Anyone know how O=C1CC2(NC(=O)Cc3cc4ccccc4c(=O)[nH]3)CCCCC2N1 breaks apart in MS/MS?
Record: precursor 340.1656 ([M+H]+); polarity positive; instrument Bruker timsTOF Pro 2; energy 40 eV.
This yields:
95.086 [5%]
96.081 [6%]
121.065 [7%]
131.050 [5%]
138.092 [89%]
158.061 [100%]
186.056 [10%]
203.082 [5%]
